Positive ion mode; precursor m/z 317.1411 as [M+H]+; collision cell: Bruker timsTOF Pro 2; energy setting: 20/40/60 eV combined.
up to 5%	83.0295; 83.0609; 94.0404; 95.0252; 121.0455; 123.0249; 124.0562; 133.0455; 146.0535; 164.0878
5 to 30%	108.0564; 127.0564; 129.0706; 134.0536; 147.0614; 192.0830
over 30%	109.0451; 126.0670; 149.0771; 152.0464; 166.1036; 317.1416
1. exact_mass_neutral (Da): 316.1336
2. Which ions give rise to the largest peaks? 192.0830 C11H11FNO+; 166.1036 C10H13FN+; 152.0464 C6H6N3O2+; 149.0771 C10H10F+; 109.0451 C7H6F+
3. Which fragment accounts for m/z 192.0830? C11H11FNO+
4. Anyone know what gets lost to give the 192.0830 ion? C5H7N3O
5. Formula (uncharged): C16H17FN4O2
6. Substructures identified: methoxy; urea; benzene ring; pyrrolidine; pyrimidine; aryl fluoride
7. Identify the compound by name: 2-(4-fluorophenyl)-N-(2-methoxypyrimidin-4-yl)pyrrolidine-1-carboxamide
8. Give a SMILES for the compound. N1(C(=O)Nc2ccnc(OC)n2)CCCC1c1ccc(F)cc1
